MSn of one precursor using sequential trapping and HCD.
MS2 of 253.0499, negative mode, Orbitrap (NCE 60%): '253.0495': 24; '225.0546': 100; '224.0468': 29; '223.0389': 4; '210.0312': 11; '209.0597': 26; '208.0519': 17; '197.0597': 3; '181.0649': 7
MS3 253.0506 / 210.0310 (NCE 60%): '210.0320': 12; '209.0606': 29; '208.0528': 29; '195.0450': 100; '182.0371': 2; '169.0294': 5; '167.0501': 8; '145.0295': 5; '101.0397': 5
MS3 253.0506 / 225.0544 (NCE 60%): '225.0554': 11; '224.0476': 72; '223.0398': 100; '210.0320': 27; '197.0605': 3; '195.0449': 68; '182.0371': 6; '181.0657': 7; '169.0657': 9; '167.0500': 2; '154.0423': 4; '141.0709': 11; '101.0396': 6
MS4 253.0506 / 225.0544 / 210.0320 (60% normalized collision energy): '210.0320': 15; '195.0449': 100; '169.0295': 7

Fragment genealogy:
C15H9O4-, minus C2H3O gives C13H6O3-
C15H9O4-, minus CO gives C14H9O3-, minus CH3 gives C13H6O3-
Q: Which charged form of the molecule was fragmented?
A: [M-H]-
Q: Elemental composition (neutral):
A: C15H10O4
Q: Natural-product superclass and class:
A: Polyketides / Polycyclic aromatic polyketides / Anthraquinones and anthrones
Q: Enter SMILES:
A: c1cccc2c1C(=O)c1cc(O)c(C)c(O)c1C2=O
Q: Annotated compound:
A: Rubiadin
